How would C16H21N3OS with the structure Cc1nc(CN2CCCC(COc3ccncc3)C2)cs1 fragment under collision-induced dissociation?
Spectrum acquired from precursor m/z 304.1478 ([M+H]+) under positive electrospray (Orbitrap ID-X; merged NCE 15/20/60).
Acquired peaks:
strong (>30%): 209.1107 [C11H17N2S+] 112.0216 [C5H6NS+]
medium (5-30%): 70.9950 304.1480 [C16H22N3OS+] 155.0638 [C7H11N2S+]
weak (<5%): 130.0322
